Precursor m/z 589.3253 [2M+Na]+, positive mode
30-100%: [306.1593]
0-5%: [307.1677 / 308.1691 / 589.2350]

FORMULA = C17H21N3O
INSTRUMENT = Bruker timsTOF Pro 2
COLLISION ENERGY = 20 eV
CCS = 239.3
